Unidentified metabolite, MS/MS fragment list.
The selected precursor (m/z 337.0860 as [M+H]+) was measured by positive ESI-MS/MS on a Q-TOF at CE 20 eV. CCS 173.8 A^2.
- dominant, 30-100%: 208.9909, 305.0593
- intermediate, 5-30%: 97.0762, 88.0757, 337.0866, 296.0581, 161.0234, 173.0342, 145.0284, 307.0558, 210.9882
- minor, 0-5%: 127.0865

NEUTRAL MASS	336.0780
PRECURSOR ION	C15H17N2O5S+
FRAGMENTS	305.0593 C14H13N2O4S+, 296.0581 C13H14NO5S+, 208.9909 C9H5O4S+, 97.0762 C5H9N2+, 88.0757 C4H10NO+
NEUTRAL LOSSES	CH4O (methanol) to 305.0593
FORMULA	C15H16N2O5S
RDBE	9
GROUPS	methoxy, nitrile, sulfonamide, benzene ring
SMILES	COCCN(CCC#N)S(=O)(=O)c1ccc2oc(=O)ccc2c1
NAME	N-(2-cyanoethyl)-N-(2-methoxyethyl)-2-oxo-2H-chromene-6-sulfonamide
